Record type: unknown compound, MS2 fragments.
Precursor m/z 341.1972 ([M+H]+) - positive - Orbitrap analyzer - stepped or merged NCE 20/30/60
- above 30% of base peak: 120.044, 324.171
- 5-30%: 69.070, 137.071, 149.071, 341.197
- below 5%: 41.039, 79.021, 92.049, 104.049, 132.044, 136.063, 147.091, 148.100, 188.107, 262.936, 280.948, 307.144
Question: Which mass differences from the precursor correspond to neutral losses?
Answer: H3N (ammonia) to 324.171
Question: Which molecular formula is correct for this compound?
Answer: C19H24N4O2
Question: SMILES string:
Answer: N=C(N)c1ccc(OCCCCCOc2ccc(C(=N)N)cc2)cc1
Question: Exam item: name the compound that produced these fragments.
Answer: pentamidine
